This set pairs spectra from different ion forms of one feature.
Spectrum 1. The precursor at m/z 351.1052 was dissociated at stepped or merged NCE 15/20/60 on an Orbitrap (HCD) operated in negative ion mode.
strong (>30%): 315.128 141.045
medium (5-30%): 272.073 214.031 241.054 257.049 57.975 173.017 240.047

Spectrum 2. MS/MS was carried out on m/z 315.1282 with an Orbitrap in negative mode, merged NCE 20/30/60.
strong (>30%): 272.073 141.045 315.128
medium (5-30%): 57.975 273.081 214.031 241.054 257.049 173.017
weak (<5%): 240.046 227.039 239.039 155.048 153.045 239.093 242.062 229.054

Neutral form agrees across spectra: 316.1358 from 351.1052 as [M+Cl]-, 316.1355 from 315.1282 as [M-H]-.
Chemical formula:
C16H20N4OS
Main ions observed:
from the [M+Cl]- precursor, 315.128 C16H19N4OS-; 272.073 C13H12N4OS-
Compound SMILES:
COCCn1c(SC(C)C)nnc1-c1c[nH]c2ccccc12
